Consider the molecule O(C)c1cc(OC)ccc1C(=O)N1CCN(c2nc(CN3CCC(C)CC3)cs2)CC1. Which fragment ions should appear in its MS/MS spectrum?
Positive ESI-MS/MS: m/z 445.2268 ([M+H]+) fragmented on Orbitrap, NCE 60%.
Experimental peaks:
s 30-100% | 165.0544 180.0588
m 5-30% | 82.0648 115.0321 141.0477 167.0636
w 0-5% | 56.0492 80.0491 83.0600 147.0788 179.0699 196.0900 346.1219
